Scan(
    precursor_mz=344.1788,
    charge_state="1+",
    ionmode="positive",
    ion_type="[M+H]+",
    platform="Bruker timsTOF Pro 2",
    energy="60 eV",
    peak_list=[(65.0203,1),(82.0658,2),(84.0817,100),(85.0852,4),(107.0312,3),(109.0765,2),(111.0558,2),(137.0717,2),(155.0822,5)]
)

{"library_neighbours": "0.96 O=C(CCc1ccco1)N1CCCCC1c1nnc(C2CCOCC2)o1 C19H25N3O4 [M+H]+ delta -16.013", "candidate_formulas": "C17H27FNO3P (+0.8 ppm), C11H27ClFN7S (-1.7 ppm), C16H23F2N3O3 (+2.3 ppm), C14H28F2NO4P (-2.6 ppm), C9H20F3N9O2 (+6.8 ppm); 43 CHNOPSFCl formulas within 10 ppm", "formula": "C16H23F2N3O3", "precursor_ion": "C16H24F2N3O3+", "fragments": "107.0312 C4H5F2O+; 84.0817 C5H10N+", "groups": "amide, piperidine", "smiles": "C1CCN(C(=O)CC(C)(F)F)C(c2nnc(C3CCOCC3)o2)C1"}
